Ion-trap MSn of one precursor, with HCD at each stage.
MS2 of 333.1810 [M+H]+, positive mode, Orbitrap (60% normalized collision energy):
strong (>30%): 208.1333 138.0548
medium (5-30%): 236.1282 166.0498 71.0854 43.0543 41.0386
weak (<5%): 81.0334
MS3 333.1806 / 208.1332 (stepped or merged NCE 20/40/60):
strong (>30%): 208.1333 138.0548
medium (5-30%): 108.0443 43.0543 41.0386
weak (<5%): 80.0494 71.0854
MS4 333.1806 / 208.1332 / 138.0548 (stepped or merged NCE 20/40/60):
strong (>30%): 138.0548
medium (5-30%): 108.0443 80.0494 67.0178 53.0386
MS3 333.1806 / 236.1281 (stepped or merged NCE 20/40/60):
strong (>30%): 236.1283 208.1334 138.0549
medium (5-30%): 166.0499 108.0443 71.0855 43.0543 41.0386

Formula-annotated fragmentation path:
C18H25N2O4+, minus C6H7NO2 gives C12H18NO2+, minus C5H10 gives C7H8NO2+
C18H25N2O4+, minus C5H7NO gives C13H18NO3+
Assigned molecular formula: C18H24N2O4. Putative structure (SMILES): Cc1c(OCC(=O)NCc2ccco2)c(=O)ccn1CCC(C)C.
